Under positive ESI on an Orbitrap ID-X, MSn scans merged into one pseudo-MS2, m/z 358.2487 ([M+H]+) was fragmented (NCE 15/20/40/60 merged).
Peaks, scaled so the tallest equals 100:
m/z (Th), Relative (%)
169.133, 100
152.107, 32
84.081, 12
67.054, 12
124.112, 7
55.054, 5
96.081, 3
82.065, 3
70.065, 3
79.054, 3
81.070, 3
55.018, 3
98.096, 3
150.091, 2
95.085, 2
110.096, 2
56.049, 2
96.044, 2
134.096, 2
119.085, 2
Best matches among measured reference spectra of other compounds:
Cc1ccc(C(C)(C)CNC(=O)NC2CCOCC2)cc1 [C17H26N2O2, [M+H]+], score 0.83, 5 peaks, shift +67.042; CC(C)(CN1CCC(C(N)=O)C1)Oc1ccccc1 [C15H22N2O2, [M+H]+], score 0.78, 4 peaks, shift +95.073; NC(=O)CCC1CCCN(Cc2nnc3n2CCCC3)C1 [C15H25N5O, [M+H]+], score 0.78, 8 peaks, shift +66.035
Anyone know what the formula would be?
C21H31N3O2
Label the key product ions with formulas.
169.133 C9H17N2O+, 152.107 C9H14NO+, 84.081 C5H10N+
Report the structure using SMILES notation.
Cc1cc(C)cc(CC(C)NC(=O)N2CCCCC2C2CNC(=O)C2)c1
Name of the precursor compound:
N-[1-(3,5-dimethylphenyl)propan-2-yl]-2-(5-oxopyrrolidin-3-yl)piperidine-1-carboxamide
